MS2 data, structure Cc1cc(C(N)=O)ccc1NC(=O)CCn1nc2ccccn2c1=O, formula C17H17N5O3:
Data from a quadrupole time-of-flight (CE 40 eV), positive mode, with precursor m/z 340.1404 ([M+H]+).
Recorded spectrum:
190.0601 4
187.0865 6
162.0922 9
148.0507 12
144.0825 2
136.0511 100
93.0452 6
Collision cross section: 187.1
